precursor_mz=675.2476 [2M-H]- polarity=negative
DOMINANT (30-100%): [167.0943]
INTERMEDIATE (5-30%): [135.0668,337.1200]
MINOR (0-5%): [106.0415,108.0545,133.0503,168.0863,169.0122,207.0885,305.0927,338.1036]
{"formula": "C14H19ClN6O2", "fragments": "167.0943 C7H11N4O-", "groups": "amide, methoxy, pyrrolidine, pyrazole, aryl chloride", "smiles": "COC1CC(c2ncn[nH]2)N(C(=O)Cn2nc(C)c(Cl)c2C)C1", "instrument": "Bruker timsTOF Pro 2", "collision_energy": "60 eV"}
